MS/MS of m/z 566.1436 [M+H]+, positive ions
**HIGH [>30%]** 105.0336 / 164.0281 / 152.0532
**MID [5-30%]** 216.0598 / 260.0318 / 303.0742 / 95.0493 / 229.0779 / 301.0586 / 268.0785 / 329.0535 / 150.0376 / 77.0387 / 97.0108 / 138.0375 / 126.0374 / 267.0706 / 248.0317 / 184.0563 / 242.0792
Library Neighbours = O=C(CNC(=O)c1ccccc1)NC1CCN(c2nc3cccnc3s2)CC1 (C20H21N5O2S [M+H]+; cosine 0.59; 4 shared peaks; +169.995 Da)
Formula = C29H23N7O2S2
Fragments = 303.0742 C14H15N4S2+; 216.0598 C11H10N3S+; 164.0281 C7H6N3S+; 152.0532 C8H10NS+; 105.0336 C7H5O+
Smiles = O=C(c1ccccc1)c1ccc2nc(NC(=O)c3csc(C4CCN(c5ncnc6ccsc56)CC4)n3)[nH]c2c1
Instrument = Orbitrap ID-X
Collision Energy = NCE 60
